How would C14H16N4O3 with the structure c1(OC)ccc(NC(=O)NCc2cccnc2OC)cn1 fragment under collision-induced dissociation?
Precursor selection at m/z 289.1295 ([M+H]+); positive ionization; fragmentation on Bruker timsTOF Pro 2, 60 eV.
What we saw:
ProductMz       int
  75.0115         2
  76.0201         5
  78.0355         3
  80.0380        25
  82.0536        14
  91.0305        29
  92.0505        16
  93.0461         3
 108.0329        77
 110.0486        20
 119.0249        68
 136.0276       100
 151.0512        27
